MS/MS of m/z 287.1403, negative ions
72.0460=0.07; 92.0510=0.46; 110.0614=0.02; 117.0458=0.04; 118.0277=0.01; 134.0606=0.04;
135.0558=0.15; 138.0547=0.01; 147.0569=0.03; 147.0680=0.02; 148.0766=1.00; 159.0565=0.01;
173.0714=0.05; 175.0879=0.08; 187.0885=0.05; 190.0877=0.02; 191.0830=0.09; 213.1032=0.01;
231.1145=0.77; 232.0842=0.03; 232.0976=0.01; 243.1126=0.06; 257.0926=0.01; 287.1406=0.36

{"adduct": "[M-H]-", "neutral_mass": "288.1474", "candidate_formulas": "C16H20N2O3 (+0.6 ppm), C14H22F2N2S (+1.4 ppm), C11H23F3N2OS (-2.6 ppm), C14H17FN6 (-8.0 ppm); 21 CHNOPSFCl formulas within 10 ppm", "formula": "C16H20N2O3", "fragments": "231.1145 C13H15N2O2-; 191.0830 C10H11N2O2-; 148.0766 C9H10NO-; 135.0558 C7H7N2O-; 92.0510 C6H6N-", "smiles": "c1c(NC(=O)CC)cccc1C(=O)NC1CC2CCC1O2", "instrument": "Bruker timsTOF Pro 2", "collision_energy": "40 eV", "ccs": "174.4"}
